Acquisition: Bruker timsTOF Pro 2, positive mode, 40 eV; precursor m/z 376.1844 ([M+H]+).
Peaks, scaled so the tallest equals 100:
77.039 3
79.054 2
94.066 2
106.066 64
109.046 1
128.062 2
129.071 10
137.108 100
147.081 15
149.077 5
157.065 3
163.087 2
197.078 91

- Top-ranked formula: C20H23F2N3O2
- Which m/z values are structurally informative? 77.039 = phenyl
- RDBE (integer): 10
- Annotation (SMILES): Cc1ccc(CN(C)C(=O)NC2CCCc3cc(OC(F)F)ccc32)nc1
